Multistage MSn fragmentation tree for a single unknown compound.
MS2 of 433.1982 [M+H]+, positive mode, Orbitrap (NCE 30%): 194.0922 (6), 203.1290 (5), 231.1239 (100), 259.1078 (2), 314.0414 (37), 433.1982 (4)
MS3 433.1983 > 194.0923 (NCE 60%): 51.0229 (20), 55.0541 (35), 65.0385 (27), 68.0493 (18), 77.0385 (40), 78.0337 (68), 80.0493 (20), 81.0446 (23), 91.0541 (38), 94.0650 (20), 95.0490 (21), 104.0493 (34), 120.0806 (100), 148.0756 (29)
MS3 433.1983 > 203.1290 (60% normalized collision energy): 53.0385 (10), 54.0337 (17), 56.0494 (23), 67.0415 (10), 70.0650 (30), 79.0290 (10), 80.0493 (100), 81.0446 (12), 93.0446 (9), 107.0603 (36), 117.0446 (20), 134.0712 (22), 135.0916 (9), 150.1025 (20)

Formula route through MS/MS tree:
C23H25N6O3+ -(C12H10N2O3)-> C11H15N4+
Q: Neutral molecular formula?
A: C23H24N6O3
Q: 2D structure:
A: COc1ccccc1-c1ccc(=O)n(C2CN(C(=O)c3ccc(N4CCCC4)nn3)C2)n1
